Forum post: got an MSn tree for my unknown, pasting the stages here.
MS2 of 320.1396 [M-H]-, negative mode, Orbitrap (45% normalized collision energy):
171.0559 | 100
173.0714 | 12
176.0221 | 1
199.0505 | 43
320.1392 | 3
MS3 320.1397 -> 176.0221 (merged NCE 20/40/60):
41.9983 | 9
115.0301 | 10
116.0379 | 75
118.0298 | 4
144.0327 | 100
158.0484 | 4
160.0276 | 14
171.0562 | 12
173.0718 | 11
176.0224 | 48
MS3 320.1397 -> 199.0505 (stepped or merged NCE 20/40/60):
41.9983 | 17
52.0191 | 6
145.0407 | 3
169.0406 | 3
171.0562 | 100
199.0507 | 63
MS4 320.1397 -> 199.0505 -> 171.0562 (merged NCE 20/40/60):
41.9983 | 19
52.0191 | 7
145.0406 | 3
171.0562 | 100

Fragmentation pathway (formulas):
C19H18N3O2- -(C8H11N)-> C11H7N2O2- -(CO)-> C10H7N2O-
Formula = C19H19N3O2
Smiles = CC(NC(=O)CCc1nc2ccccc2c(=O)[nH]1)c1ccccc1
